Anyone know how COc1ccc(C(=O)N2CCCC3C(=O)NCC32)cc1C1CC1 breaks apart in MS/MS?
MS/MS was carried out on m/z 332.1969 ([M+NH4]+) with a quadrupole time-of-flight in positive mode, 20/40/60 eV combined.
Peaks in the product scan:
strong (>30%): 98.0967 126.0918 129.0701 141.1026 146.0968 164.1075 169.0977 174.0918 314.1869 332.1976
medium (5-30%): 115.1233
CCS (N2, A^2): 182.0
